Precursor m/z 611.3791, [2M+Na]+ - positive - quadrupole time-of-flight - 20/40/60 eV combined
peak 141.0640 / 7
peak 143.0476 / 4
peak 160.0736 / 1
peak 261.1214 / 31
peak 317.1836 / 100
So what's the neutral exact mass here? 294.1943
Q: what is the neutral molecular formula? C16H26N2O3
Key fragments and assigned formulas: 317.1836 C16H26N2NaO3+; 261.1214 C12H18N2NaO3+; 141.0640 C4H10N2NaO2+
Determine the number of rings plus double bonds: 5
Deduced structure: Cc1ccc(CNC(=O)NCCCO)c(OC(C)(C)C)c1
